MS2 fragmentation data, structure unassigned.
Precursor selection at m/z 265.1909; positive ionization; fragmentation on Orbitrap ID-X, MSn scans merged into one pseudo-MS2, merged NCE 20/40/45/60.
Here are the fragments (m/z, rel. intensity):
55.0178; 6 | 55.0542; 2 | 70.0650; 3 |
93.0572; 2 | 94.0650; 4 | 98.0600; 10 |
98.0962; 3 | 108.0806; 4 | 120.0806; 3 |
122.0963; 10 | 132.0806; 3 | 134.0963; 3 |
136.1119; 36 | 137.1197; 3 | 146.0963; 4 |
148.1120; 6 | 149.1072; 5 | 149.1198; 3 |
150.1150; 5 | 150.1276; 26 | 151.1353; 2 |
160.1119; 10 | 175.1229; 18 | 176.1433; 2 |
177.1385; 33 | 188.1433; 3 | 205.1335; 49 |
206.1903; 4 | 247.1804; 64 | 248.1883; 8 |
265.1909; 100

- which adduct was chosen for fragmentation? [M+H]+
- Composition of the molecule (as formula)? C15H24N2O2
- Pathway, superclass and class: Alkaloids; Lysine alkaloids; Quinolizidine alkaloids
- Suggested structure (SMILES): [O-][N+]12CCCC3CN4C(=O)CCCC4C(CCC1)C32
- Which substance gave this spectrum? Oxysophoridine
